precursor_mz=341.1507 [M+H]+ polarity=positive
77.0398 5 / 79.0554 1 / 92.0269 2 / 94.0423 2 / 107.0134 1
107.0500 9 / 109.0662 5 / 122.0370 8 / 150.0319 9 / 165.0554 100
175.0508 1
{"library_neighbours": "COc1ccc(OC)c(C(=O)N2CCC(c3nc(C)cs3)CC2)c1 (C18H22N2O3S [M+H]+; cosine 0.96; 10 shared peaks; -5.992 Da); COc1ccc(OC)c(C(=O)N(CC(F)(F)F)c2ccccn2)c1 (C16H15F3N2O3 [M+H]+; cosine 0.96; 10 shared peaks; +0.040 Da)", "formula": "C19H20N2O4", "fragments": "165.0554 C9H9O3+, 122.0370 C7H6O2+, 109.0662 C7H9O+, 107.0500 C7H7O+, 77.0398 C6H5+", "rdbe": "11", "groups": "amide, methoxy, benzene ring", "smiles": "COc1ccc(OC)c(C(=O)N2CCCc3c(C(N)=O)cccc32)c1", "name": "1-(2,5-dimethoxybenzoyl)-1,2,3,4-tetrahydroquinoline-5-carboxamide", "instrument": "Bruker timsTOF Pro 2", "collision_energy": "40 eV", "ccs": "176.5"}
